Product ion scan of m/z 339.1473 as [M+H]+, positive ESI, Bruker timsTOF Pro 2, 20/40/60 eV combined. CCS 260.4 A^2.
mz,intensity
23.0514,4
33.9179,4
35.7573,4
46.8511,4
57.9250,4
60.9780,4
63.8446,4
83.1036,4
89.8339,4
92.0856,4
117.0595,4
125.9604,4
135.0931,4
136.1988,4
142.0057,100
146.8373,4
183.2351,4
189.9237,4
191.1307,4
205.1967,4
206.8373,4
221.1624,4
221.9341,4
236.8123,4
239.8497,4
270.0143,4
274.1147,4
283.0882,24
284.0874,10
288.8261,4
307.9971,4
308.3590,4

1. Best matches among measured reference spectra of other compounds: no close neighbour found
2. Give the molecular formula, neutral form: C17H23ClN2O3
3. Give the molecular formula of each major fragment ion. 283.0882 C13H16ClN2O3+, 142.0057 C6H5ClNO+
4. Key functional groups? ester, amide, pyrrolidine, aryl chloride
5. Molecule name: tert-butyl 7-(4-chloro-1-methyl-1H-pyrrole-2-carbonyl)-7-azabicyclo[2.2.1]heptane-2-carboxylate
6. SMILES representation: c1c(Cl)cn(C)c1C(=O)N1C2CCC1C(C(=O)OC(C)(C)C)C2
